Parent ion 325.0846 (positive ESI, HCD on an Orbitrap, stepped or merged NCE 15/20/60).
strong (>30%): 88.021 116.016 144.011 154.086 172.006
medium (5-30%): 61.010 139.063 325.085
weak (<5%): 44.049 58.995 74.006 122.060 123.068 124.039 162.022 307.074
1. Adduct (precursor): [M+H]+
2. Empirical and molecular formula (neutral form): C14H16N2O5S
3. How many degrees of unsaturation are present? 8
4. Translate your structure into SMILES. COc1ccc(NC(=O)CN2C(=O)CSCC2=O)c(OC)c1
